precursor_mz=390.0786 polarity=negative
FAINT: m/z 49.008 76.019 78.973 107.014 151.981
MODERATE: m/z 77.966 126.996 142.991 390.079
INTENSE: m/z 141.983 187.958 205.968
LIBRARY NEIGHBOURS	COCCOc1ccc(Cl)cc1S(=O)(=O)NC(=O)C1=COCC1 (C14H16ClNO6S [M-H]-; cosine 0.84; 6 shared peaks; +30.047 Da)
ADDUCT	[M-H]-
CANDIDATE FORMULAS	C16H22ClNO6S (+0.6 ppm), C15H14FN7O3S (-1.0 ppm), C12H12F3N7O5 (+1.7 ppm), C15H12ClF2N9 (-3.4 ppm), C13H21Cl2F2N3O4 (-4.7 ppm); 75 CHNOPSFCl formulas within 5 ppm
FORMULA	C16H22ClNO6S
GROUPS	amide; methoxy; sulfonamide; benzene ring; aryl chloride
SMILES	COCC(C)Oc1ccc(Cl)cc1S(=O)(=O)NC(=O)C1CCCOC1
INSTRUMENT	Orbitrap ID-X, MSn scans merged into one pseudo-MS2
COLLISION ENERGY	merged NCE 20/40/45/60
